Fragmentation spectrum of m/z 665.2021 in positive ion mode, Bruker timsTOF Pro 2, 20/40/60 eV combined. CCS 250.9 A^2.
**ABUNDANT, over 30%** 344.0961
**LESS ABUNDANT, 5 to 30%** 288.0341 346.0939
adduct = [2M+Na]+
neutral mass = 321.1060
formula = C14H16FN5OS
